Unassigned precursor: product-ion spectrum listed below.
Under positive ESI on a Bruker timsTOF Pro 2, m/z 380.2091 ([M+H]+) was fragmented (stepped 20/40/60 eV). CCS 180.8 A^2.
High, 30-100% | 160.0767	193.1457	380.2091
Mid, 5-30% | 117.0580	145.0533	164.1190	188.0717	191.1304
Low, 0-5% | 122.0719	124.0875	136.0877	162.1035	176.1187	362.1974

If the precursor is [M+H]+, then M = 380.2091 - 1.0073 = 379.2018 Da.
formula_candidates=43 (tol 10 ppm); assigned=C21H25N5O2; error=+2.6 ppm; rdbe=12
Interpretation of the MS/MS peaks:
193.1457 C10H17N4+, loss of C11H9NO2
191.1304 C10H15N4+, loss of C11H11NO2
188.0717 C11H10NO2+, loss of C10H16N4
164.1190 C9H14N3+, loss of C12H12N2O2
162.1035 C9H12N3+, loss of C12H14N2O2
160.0767 C10H10NO+, loss of C11H16N4O
117.0580 C8H7N+, loss of C13H19N4O2
Fragment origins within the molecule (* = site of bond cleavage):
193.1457 *N1CCCC(c2n[nH]c(C3CC3)n2)C1
191.1304 *N1CCCC(c2n[nH]c(C3CC3)n2)C1
188.0717 *C(=O)Cc1c[nH]c2ccc(OC)cc12
160.0767 *Cc1c[nH]c2ccc(OC)cc12
The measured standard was 1-[3-(5-cyclopropyl-1H-1,2,4-triazol-3-yl)piperidin-1-yl]-2-(5-methoxy-1H-indol-3-yl)ethan-1-one (C21H25N5O2), SMILES COc1ccc2[nH]cc(CC(=O)N3CCCC(c4n[nH]c(C5CC5)n4)C3)c2c1.
